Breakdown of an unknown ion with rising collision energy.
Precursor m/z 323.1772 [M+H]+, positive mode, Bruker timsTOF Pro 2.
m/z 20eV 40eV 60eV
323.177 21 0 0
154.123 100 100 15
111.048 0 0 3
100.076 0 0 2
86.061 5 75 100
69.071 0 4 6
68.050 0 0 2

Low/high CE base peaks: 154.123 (C9H16NO+) / 86.061 (C4H8NO+).
Q: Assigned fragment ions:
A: 154.123 C9H16NO+; 86.061 C4H8NO+
Q: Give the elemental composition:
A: C17H23FN2O3
Q: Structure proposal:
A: COc1cc(NC(=O)C2COCCN2CC2CCC2)ccc1F
